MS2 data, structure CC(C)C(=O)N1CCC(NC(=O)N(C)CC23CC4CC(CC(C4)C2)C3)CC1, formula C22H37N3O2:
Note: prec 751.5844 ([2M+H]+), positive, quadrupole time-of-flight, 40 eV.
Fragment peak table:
149.133 = 5 | 153.140 = 3 | 180.176 = 12 | 197.130 = 10 | 376.297 = 100
CCS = 283.6
